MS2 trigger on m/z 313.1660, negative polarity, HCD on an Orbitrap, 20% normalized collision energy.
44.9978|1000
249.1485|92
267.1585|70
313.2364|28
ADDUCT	[M+HCOO]-
NEUTRAL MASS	268.1675
CANDIDATE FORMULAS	C15H24O4 (+1.3 ppm), C8H24N6O2S (-1.3 ppm), C16H20N4 (-3.7 ppm), C10H25ClN4O2 (+4.5 ppm); 6 CHNOPSFCl formulas within 5 ppm
FORMULA	C15H24O4
SMILES	C=C(C)C1CC(O)C(C)C12CC(O)C1(C)OC1C2O
